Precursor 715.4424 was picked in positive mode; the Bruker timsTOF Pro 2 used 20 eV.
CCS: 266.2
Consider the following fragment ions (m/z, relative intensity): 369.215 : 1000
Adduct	[2M+Na]+
Neutral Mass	346.2256
Formula	C20H30N2O3
